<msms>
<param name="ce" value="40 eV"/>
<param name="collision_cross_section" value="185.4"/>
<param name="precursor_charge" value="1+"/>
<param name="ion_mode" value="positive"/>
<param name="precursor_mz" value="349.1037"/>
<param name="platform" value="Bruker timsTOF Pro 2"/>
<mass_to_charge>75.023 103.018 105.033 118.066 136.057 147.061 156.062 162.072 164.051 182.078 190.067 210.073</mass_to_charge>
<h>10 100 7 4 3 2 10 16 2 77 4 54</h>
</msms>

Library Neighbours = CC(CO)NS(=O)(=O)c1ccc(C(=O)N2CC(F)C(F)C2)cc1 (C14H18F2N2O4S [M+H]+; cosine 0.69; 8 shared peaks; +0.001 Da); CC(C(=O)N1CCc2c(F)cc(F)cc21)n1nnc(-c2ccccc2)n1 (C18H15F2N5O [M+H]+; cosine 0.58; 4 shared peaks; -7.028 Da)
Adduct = [M+H]+
Neutral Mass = 348.0955
Formula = C14H18F2N2O4S
Name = 4-[(3R,4S)-3,4-difluoropyrrolidine-1-carbonyl]-N-(2-hydroxypropyl)benzene-1-sulfonamide
Smiles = OC(C)CNS(=O)(=O)c1ccc(C(=O)N2CC(F)C(F)C2)cc1
